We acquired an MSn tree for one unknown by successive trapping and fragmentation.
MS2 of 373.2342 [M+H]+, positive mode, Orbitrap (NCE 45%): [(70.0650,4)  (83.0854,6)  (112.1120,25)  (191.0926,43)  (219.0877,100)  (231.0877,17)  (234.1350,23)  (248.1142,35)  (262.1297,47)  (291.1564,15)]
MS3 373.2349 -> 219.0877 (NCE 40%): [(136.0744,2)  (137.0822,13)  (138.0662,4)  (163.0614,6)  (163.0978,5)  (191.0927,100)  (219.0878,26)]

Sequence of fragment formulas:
C19H29N6O2+ -(C9H18N2)-> C10H11N4O2+
Candidate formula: C19H28N6O2
Propose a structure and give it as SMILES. O=C(Nc1cnc(N2CCNCC2)nc1)C1CC(=O)N(C2CCCCC2)C1
